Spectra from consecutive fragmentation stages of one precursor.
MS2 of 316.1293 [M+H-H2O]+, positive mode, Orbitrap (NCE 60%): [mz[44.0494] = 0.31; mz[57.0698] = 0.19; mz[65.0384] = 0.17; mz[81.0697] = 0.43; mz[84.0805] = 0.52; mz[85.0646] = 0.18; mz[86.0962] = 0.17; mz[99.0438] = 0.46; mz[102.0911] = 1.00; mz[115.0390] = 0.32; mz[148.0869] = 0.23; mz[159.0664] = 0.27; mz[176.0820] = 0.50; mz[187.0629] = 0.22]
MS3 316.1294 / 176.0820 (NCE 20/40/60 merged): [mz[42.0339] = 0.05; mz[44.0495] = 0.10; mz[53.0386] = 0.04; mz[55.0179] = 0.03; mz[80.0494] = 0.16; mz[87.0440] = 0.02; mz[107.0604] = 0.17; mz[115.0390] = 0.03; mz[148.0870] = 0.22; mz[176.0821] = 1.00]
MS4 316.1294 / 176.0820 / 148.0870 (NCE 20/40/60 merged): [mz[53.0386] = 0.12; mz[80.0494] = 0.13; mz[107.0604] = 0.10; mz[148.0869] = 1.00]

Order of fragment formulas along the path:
C16H18N3O4+, minus C7H8O3 gives C9H10N3O+, minus CO gives C8H10N3+
FORMULA: C16H19N3O5
SMILES: O=C1NC(O)(C(C)C)c2nc3c(c(=O)n2C1C)C=C(OC)C=CO3
